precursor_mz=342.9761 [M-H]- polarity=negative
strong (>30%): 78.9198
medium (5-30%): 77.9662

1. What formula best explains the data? C12H13BrN2O3S
2. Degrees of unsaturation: 7
3. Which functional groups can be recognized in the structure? sulfonamide; benzene ring; aryl bromide
4. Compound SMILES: Cc1ccc(S(=O)(=O)Nc2onc(C)c2C)c(Br)c1
5. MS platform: Bruker timsTOF Pro 2
6. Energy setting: 60 eV
7. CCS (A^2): 167.3
